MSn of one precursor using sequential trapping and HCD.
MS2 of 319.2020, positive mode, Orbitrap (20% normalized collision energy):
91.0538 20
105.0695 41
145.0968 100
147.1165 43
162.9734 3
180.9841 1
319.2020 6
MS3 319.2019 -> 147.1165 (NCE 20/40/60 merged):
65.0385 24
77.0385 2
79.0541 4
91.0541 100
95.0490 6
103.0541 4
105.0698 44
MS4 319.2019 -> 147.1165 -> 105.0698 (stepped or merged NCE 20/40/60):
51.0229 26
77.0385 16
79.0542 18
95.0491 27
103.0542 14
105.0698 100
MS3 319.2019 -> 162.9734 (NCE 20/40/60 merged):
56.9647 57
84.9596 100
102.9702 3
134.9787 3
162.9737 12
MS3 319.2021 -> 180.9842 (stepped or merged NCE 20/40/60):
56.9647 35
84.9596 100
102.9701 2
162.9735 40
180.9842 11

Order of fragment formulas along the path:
C18H27N2O3+ -(C7H12N2O3)-> C11H15+ -(C3H6)-> C8H9+
adduct	[M+H]+
formula	C18H26N2O3
smiles	CNC(=O)C1CN(C(=O)C(Cc2ccccc2)C(C)C)CCO1
